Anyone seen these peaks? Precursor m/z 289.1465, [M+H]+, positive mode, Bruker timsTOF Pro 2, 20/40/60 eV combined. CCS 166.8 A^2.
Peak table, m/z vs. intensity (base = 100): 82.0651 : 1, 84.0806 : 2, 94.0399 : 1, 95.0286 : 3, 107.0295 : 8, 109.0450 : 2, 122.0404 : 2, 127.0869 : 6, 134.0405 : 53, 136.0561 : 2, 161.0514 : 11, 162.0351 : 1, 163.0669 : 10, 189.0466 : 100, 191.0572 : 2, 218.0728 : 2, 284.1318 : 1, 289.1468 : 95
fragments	189.0466 C10H6FN2O+, 163.0669 C9H8FN2+, 161.0514 C9H6FN2+, 127.0869 C6H11N2O+, 95.0286 C6H4F+
formula	C15H17FN4O
smiles	C1C(CN)CCN1C(=O)c1cncn1-c1ccc(F)cc1
